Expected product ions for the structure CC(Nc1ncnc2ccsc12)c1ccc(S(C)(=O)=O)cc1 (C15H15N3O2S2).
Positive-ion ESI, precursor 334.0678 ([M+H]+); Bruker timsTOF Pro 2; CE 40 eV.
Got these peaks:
| Peak m/z | relative abundance | Annotation |
| :--- | :--- | :--- |
| 121.065 | 17 |  |
| 125.017 | 2 |  |
| 135.002 | 10 | C6H3N2S+ |
| 152.028 | 100 | C6H6N3S+ |
